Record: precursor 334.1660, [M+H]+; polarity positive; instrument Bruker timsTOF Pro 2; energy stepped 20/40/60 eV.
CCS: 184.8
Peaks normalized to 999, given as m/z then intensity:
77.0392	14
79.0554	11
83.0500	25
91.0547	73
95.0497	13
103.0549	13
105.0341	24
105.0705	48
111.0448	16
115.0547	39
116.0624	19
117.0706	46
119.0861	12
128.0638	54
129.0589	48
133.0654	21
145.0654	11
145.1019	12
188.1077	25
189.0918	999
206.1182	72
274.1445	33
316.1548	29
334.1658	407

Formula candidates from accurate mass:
C18H23NO5 (+3.3 ppm), C8H22ClF2N9O (-5.0 ppm), C14H25FN3O3P (-9.1 ppm); 34 CHNOPSFCl formulas within 10 ppm
Assigned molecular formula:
C18H23NO5
Neutral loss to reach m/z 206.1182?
C6H8O3
Motif-indicating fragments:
91.0547 = benzyl/tropylium
Annotation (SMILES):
C(=O)(NC1(CC(=O)O)CCOC1)c1ccc(C2CCOCC2)cc1
